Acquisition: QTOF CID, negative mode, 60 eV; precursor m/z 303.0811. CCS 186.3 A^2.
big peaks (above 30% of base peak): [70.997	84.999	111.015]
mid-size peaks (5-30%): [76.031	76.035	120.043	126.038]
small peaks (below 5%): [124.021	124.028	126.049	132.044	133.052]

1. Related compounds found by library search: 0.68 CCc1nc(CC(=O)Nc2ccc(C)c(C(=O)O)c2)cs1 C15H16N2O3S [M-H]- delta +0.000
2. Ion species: [M-H]-
3. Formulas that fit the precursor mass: C15H16N2O3S (+0.7 ppm), C12H14F2N2O5 (+4.3 ppm), C8H19ClFN4O3P (+5.4 ppm); 60 CHNOPSFCl formulas within 10 ppm
4. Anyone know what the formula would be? C15H16N2O3S
5. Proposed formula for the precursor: C15H15N2O3S-
6. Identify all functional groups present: carboxylic acid, amide, benzene ring, thiazole
7. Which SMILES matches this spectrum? c1(C)csc(C(C)CNC(=O)c2ccc(C(=O)O)cc2)n1
